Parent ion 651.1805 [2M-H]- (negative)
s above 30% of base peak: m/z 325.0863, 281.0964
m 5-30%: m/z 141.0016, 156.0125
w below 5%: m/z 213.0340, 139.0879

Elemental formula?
C14H18N2O5S
Peak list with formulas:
325.0863 C14H17N2O5S-; 281.0964 C13H17N2O3S-; 156.0125 C6H6NO2S-; 141.0016 C6H5O2S-
Compound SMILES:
CCC1CC1NC(=O)CNS(=O)(=O)c1ccc(C(=O)O)cc1
Instrument:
Bruker timsTOF Pro 2
Energy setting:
stepped 20/40/60 eV
Collision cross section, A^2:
238.1
